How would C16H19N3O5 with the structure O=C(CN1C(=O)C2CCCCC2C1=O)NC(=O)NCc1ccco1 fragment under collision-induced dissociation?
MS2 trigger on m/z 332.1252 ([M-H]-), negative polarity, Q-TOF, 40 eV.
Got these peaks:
strong (>30%): 152.0722 [C8H10NO2-] 191.0822 [C10H11N2O2-] 209.0939 [C10H13N2O3-]
medium (5-30%): 163.0875 [C9H11N2O-] 165.1039 [C9H13N2O-] 166.0887 [C9H12NO2-]
weak (<5%): 84.0095 [C3H2NO2-] 136.0768 [C8H10NO-] 181.0970 [C9H13N2O2-]
Collision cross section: 179.5
